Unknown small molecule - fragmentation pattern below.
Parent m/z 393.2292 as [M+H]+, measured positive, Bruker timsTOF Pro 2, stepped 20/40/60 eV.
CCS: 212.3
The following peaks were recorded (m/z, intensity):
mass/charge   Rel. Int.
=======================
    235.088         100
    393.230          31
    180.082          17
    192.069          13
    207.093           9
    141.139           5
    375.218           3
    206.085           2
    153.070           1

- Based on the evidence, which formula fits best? C23H28N4O2
- Candidate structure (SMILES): Cc1cccc(-n2cnc3cc(C(=O)N4CCN(CC(C)(C)O)CC4)ccc32)c1
